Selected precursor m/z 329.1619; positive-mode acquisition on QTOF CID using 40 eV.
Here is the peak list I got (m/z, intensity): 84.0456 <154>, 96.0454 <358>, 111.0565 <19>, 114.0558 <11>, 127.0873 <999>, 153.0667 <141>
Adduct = [M+H]+
Fragments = 153.0667 C7H9N2O2+, 127.0873 C6H11N2O+, 96.0454 C5H6NO+, 84.0456 C4H6NO+
Formula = C17H20N4O3
Smiles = Cc1cc(CN(C)C(=O)Nc2cccc(OCCCC#N)c2)no1
